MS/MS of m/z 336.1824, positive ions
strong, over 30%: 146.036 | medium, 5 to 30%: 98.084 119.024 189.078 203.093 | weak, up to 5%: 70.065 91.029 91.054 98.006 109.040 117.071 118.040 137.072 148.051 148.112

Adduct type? [M+H]+. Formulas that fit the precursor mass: C19H21N5O (+1.5 ppm), C14H21F4N5 (+5.4 ppm), C16H27F2NO2S (+6.2 ppm), C13H26ClN5O3 (+8.1 ppm); 28 CHNOPSFCl formulas within 10 ppm. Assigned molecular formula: C19H21N5O. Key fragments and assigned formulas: 203.093 C10H11N4O+; 189.078 C9H9N4O+; 146.036 C7H4N3O+; 137.072 C7H9N2O+; 117.071 C9H9+; 98.084 C5H10N2+; 91.054 C7H7+. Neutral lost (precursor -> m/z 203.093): C9H11N. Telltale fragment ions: 91.054 = benzyl/tropylium. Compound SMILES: CN1CCN(C(=O)c2ccc3nncn3c2)C(Cc2ccccc2)C1. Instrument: Bruker timsTOF Pro 2. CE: 40 eV. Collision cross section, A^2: 185.8.
